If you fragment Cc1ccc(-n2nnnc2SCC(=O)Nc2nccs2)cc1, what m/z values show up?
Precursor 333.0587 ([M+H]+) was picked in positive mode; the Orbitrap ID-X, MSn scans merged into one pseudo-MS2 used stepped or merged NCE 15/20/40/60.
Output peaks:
DOMINANT (over 30%):
101.017, 117.978, 144.989, 172.984
INTERMEDIATE (5 to 30%):
44.979, 55.029, 56.979, 57.987, 58.995, 67.029, 94.065, 99.001, 100.009, 103.962, 111.001, 126.996, 129.011, 130.973, 333.059
